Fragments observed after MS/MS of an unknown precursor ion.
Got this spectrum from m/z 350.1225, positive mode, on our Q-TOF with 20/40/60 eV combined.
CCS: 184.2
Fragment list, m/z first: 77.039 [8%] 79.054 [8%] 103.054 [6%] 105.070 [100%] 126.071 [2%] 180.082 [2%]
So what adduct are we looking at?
[M+H]+
Mass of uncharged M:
349.1148
Calculated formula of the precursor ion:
C18H21FNO3S+
Write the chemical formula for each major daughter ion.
105.070 C8H9+, 103.054 C8H7+, 79.054 C6H7+, 77.039 C6H5+
The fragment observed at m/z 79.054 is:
C6H7+
Which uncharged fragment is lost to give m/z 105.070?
C10H12FNO3S
Motif-indicating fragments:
77.039 = phenyl
Formula:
C18H20FNO3S
Compute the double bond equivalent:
9
Which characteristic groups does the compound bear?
amide; sulfone; benzene ring; aryl fluoride
Which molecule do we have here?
N-(2-fluoro-5-methylphenyl)-3-[(3-methylphenyl)methanesulfonyl]propanamide
Top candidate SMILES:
Cc1cccc(CS(=O)(=O)CCC(=O)Nc2cc(C)ccc2F)c1
